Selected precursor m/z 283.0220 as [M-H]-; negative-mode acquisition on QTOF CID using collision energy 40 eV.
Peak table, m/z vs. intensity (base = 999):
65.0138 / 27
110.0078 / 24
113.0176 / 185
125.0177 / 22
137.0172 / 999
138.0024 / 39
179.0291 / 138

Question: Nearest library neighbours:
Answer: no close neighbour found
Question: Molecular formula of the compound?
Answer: C11H12N2O3S2
Question: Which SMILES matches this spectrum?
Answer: Cc1csc2nc(CSC(C)C(=O)O)cc(=O)n12
